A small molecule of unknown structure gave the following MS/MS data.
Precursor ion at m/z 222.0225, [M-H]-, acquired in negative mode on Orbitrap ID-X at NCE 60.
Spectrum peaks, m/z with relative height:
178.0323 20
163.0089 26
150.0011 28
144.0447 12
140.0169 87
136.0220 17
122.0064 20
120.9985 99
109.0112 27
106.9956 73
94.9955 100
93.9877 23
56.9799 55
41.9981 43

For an [M-H]- ion, the uncharged species has mass 222.0225 + 1.0073 = 223.0298 Da.
Filtering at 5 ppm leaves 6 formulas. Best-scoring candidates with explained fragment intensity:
C5H10ClN5OS +1.4 ppm, 49%
C8H11F2NS2 -1.4 ppm, 66%
C10H9NO3S -2.4 ppm, 100%
C5H9F4NO2S +3.4 ppm, 16%
The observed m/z 140.0169 matches C6H6NOS-, which is contained in C10H9NO3S and absent from C8H11F2NS2.
Chosen: C10H9NO3S. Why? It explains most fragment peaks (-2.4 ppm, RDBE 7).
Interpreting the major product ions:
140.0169 C6H6NOS-, loss of C4H2O2
120.9985 C6H3NS-, loss of C4H5O3
106.9956 C6H3S-, loss of C4H5NO3
56.9799 C2HS-, loss of C8H7NO3
41.9981 CNO-, loss of C9H8O2S; cyanate
The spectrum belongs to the C10H9NO3S compound O=C1CCSc2ccc(C(=O)O)cc2N1.
